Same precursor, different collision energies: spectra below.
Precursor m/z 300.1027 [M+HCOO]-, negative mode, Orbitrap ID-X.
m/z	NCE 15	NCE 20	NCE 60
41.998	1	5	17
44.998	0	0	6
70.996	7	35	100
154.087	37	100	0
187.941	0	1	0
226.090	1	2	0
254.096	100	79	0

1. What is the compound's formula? C11H17N3O2S
2. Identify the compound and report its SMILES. Cc1nnsc1C(=O)NCC1(O)CCCCC1
